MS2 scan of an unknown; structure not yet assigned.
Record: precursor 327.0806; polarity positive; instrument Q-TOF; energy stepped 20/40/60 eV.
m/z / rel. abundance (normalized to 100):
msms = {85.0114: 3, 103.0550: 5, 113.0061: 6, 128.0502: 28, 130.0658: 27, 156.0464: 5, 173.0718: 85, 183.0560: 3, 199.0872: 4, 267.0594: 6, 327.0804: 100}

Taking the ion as [M+H]+, the neutral mass is 327.0806 - 1.0073 = 326.0733 Da.
formula_candidates=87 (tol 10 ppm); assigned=C17H14N2O3S; error=+2.5 ppm; rdbe=12
Key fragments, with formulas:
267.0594 C15H11N2OS+, loss of acetic acid (C2H4O2)
199.0872 C12H11N2O+, loss of C5H4O2S
173.0718 C10H9N2O+, loss of C7H6O2S
156.0464 C7H10NOS+, loss of C10H5NO2
130.0658 C9H8N+, loss of C8H7NO3S
128.0502 C9H6N+, loss of C8H9NO3S
Substructure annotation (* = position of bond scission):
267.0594 *C(NC(=O)c1cncc2ccccc12)c1cccs1
199.0872 *CC(*)NC(=O)c1cncc2ccccc12
173.0718 *NC(=O)c1cncc2ccccc12
130.0658 *c1cncc2ccccc12
The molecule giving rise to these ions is O=C(O)CC(NC(=O)c1cncc2ccccc12)c1cccs1 (C17H14N2O3S).
